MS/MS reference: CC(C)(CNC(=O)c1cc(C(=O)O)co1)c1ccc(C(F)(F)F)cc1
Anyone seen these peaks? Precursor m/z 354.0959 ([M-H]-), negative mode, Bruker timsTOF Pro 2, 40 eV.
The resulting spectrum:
Peak m/z     intensity    annotation
167.0681     100          C10H9F2-
123.0325     50           C6H5NO2-
187.0744     42           C10H10F3-
95.0383      11
254.0437     8
310.1065     6            C16H15F3NO2-
94.0298      5            C5H4NO-
242.0814     4            C14H12NO3-
295.0826     3            C15H12F3NO2-
277.0730     3
110.0249     3            C5H4NO2-
183.0423     2            C10H6F3-
